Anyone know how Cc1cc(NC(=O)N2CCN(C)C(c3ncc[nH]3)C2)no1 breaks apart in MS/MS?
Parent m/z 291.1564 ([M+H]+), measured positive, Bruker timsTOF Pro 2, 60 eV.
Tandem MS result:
strong (30-100%): 125.0350 [C5H5N2O2+] 99.0921 [C5H11N2+] 97.0763 [C5H9N2+] 70.0651 [C4H8N+] 84.0684 [C4H8N2+] 69.0450 [C3H5N2+] 69.9926
medium (5-30%): 83.0607 [C4H7N2+] 83.0241 [C3H3N2O+] 69.0085 [C2HN2O+] 82.0531 [C4H6N2+] 85.0763 [C4H9N2+] 95.0611 [C5H7N2+] 70.0291 [C3H4NO+]
weak (0-5%): 96.0694 [C5H8N2+] 81.0442 [C4H5N2+] 97.0398 [C4H5N2O+] 68.0503 [C4H6N+] 93.0452 [C5H5N2+] 82.0283 [C4H4NO+]
Collision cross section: 164.1
